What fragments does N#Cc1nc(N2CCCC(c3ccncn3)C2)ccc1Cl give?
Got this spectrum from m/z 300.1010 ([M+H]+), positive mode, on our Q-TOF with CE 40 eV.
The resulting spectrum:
strong (>30%): 121.077 [C7H9N2+] 132.069 [C8H8N2+] 147.092 [C9H11N2+] 180.033 [C8H7ClN3+]
medium (5-30%): 94.066 109.077 [C6H9N2+] 118.053 [C7H6N2+] 120.082 [C8H10N+] 131.061 [C8H7N2+] 135.092 [C8H11N2+] 136.990 [C6H2ClN2+] 154.017 [C6H5ClN3+] 166.017 [C7H5ClN3+] 192.034 [C9H7ClN3+] 220.064 [C11H11ClN3+]
weak (<5%): 77.040 119.061 153.022 [C7H6ClN2+] 245.060 [C12H10ClN4+] 256.064 [C14H11ClN3+]
Ion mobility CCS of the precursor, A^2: 163.8
